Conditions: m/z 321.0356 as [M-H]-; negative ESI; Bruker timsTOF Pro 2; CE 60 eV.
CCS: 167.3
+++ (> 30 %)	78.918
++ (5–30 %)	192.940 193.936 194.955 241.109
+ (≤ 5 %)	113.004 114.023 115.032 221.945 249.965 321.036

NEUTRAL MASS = 322.0429
FRAGMENTS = 241.109 C13H13N4O-, 194.955 C7H4BrN2-, 192.940 C7H2BrN2-, 115.032 C7H3N2-, 114.023 C7H2N2-, 78.918 Br-
NEUTRAL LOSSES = BrH (hydrogen bromide) to 241.109
FORMULA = C13H15BrN4O
GROUPS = amide; secondary amine; benzene ring; piperazine; pyrazole; aryl bromide
SMILES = C1C(C)NCCN1C(=O)c1n[nH]c2ccc(Br)cc12
